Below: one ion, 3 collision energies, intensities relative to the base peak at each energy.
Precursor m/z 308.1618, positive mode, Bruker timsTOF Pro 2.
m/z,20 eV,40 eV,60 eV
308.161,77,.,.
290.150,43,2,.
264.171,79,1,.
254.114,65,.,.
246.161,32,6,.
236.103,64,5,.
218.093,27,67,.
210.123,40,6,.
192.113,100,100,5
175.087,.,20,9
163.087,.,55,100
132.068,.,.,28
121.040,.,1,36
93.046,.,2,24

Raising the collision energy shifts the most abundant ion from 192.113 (C10H14N3O+) to 163.087 (C9H11N2O+).
adduct: [M+H]+
fragments: 290.150 C15H20N3O3+, 264.171 C14H22N3O2+, 254.114 C11H16N3O4+, 246.161 C14H20N3O+, 236.103 C11H14N3O3+, 218.093 C11H12N3O2+, 210.123 C10H16N3O2+, 192.113 C10H14N3O+
formula: C15H21N3O4
smiles: Cc1nc(C2CCCN(C(=O)OCC3CC3)C2)[nH]c1C(=O)O
